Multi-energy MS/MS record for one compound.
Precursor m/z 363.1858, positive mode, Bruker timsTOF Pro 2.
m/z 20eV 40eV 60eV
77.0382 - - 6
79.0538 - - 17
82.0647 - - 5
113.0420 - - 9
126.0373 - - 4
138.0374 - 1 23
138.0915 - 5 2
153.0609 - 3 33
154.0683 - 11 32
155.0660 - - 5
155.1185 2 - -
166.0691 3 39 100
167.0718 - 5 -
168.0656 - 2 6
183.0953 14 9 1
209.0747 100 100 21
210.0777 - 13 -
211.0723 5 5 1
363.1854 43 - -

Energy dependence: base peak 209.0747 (C10H13N2OS+) at low CE -> 166.0691 (C9H12NS+) at high CE.
adduct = [M+H]+
fragments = 209.0747 C10H13N2OS+; 183.0953 C9H15N2S+; 166.0691 C9H12NS+; 154.0683 C8H12NS+; 153.0609 C8H11NS+; 138.0374 C7H8NS+; 79.0538 C6H7+
formula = C18H26N4O2S
smiles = O=C1CCC(NC(=O)NCCc2nc3c(s2)CCCC3)C2(CCC2)N1
name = 3-{6-oxo-5-azaspiro[3.5]nonan-9-yl}-1-[2-(4,5,6,7-tetrahydro-1,3-benzothiazol-2-yl)ethyl]urea
